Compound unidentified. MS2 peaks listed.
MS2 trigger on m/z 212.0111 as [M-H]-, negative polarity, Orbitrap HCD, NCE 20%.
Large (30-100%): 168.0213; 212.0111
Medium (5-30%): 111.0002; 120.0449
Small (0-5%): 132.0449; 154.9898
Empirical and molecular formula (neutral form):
C9H8ClNO3
Inferred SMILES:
O=C(O)CNC(=O)c1ccc(Cl)cc1
